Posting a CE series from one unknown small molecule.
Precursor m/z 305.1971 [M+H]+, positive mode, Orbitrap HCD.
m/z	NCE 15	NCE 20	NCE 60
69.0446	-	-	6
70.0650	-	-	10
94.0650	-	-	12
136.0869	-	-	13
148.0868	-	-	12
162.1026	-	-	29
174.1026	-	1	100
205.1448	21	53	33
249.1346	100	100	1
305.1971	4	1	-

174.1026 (C10H12N3+) becomes the base peak at high energy, while 249.1346 (C12H17N4O2+) holds that role at low energy.
1. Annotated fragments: 249.1346 C12H17N4O2+; 205.1448 C11H17N4+; 174.1026 C10H12N3+; 162.1026 C9H12N3+; 148.0868 C8H10N3+; 136.0869 C7H10N3+; 94.0650 C6H8N+
2. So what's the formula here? C16H24N4O2
3. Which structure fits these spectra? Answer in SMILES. C1(N(C)C(=O)OC(C)(C)C)CN(c2cc3c(nn2)CCC3)C1
